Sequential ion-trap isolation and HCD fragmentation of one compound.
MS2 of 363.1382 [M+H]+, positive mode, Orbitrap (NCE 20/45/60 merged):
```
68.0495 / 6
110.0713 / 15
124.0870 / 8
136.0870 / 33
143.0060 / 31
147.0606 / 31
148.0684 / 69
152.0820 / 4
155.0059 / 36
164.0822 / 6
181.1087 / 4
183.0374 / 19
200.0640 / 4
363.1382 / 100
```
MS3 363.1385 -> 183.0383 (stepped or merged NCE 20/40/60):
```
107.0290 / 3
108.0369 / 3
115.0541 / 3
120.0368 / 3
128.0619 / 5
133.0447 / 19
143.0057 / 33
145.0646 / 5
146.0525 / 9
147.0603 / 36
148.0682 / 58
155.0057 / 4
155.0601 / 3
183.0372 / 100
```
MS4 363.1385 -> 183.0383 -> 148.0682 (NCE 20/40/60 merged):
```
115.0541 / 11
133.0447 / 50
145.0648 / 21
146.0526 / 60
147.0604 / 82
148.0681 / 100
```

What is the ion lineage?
C18H21ClFN4O+ -(C8H12N4O)-> C10H9ClF+ -(Cl)-> C10H9F+
Formula: C18H20ClFN4O
Smiles: Cc1nnc2n1CC(C(=O)NCC1(c3ccc(F)cc3Cl)CC1)CC2
